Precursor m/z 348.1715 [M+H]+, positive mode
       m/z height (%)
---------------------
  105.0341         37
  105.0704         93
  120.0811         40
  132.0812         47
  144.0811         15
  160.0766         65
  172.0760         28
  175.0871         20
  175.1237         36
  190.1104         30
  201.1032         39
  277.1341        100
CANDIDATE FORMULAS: C9H24F2N7O3P (-1.2 ppm), C21H21N3O2 (+2.4 ppm), C12H27ClFN3O5 (+5.5 ppm), C9H27FN7O2PS (-7.6 ppm), C14H26FN5S2 (+8.2 ppm); 52 CHNOPSFCl formulas within 10 ppm
FORMULA: C21H21N3O2
FRAGMENTS: 277.1341 C18H17N2O+; 160.0766 C10H10NO+; 132.0812 C9H10N+; 120.0811 C8H10N+; 105.0704 C8H9+
RDBE: 13
SMILES: Cc1ccccc1C1C(=O)NCCN1Cc1cc(-c2ccccc2)on1
INSTRUMENT: Bruker timsTOF Pro 2
COLLISION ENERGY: 40 eV
CCS: 188.2
